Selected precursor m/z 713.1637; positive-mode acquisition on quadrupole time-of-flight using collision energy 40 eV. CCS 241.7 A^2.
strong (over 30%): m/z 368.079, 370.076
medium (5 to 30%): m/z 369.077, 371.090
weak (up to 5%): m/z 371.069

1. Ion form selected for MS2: [2M+Na]+
2. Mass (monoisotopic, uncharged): 345.0880
3. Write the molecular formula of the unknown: C17H16ClN3O3
4. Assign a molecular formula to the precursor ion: C34H32Cl2N6NaO6+
